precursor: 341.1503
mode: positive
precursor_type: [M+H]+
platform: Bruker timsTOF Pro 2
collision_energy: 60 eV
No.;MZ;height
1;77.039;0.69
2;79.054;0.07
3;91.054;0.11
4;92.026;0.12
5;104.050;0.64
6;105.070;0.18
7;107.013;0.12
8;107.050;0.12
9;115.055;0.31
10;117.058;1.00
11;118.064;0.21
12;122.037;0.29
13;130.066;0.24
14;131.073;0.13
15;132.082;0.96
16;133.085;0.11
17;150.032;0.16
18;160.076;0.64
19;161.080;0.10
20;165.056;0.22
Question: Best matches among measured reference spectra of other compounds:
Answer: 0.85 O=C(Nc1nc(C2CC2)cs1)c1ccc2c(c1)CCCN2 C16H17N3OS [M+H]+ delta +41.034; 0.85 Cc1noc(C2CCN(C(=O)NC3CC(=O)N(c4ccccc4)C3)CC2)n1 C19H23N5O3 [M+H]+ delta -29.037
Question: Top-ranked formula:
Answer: C19H20N2O4
Question: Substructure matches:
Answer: amide; lactam; methoxy; benzene ring
Question: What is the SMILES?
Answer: c1(C(=O)NC2CC(=O)N(c3ccccc3)C2)cc(OC)ccc1OC
